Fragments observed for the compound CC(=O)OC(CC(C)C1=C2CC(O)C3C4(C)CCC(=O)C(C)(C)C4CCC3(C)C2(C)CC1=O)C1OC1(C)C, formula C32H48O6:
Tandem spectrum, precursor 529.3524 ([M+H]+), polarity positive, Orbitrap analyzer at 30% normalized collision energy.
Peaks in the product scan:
strong (>30%): 415.2839 [C26H39O4+] 451.3197 [C30H43O3+]
medium (5-30%): 109.1001 [C8H13+] 217.1577 [C15H21O+] 227.1420 [C16H19O+] 245.1528 [C16H21O2+] 353.2466 [C24H33O2+] 381.2777 [C26H37O2+] 413.2679 [C26H37O4+] 433.3089 [C30H41O2+] 469.3304 [C30H45O4+] 529.3511 [C32H49O6+]
